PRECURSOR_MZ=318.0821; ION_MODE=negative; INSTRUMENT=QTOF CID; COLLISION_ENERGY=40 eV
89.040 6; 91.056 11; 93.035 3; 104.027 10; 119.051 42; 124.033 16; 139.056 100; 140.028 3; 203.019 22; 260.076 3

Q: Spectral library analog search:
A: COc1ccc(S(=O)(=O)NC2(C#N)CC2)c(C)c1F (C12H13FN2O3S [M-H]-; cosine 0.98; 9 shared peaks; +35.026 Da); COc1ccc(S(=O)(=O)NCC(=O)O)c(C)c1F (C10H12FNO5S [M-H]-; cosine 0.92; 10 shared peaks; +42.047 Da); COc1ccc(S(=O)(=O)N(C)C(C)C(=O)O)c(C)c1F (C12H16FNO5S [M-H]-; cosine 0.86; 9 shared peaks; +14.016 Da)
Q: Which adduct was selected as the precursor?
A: [M-H]-
Q: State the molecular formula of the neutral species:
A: C13H18FNO5S
Q: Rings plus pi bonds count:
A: 5
Q: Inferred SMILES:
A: OC(=O)CN(CCC)S(=O)(=O)c1ccc(OC)c(F)c1C
